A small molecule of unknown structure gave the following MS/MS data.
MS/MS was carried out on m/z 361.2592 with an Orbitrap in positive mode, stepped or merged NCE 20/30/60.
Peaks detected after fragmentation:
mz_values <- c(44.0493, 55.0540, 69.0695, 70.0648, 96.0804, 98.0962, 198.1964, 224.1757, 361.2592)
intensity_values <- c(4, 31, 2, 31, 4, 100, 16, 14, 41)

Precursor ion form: [M+H]+
So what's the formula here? C20H32N4O2
Moieties: methoxy; tertiary amine; urea; benzene ring; piperidine
Structural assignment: COCc1cccc(NC(=O)NC2CCN(C3CCN(C)CC3)CC2)c1
